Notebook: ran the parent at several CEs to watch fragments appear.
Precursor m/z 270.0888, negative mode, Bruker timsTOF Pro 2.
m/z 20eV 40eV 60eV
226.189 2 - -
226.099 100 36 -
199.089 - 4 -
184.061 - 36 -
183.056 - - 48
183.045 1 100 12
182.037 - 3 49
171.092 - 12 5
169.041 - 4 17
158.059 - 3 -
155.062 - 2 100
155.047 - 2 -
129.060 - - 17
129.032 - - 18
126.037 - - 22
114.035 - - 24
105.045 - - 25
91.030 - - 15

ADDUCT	[M-H]-
FORMULA	C14H13N3O3
SMILES	CC(C)n1ncc2c(C(=O)O)cc(-c3ccco3)nc21
